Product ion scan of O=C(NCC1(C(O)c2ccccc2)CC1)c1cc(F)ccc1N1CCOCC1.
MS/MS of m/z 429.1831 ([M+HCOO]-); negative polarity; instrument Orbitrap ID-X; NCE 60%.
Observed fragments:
LARGE [above 30% of base peak]: 44.9977, 111.0246, 136.0562. MEDIUM [5-30%]: 41.9981, 124.0562, 130.0418, 134.0405, 145.0653, 162.0354. SMALL [below 5%]: 69.0340, 95.0297, 117.0706, 143.0496, 150.0717, 176.0511.
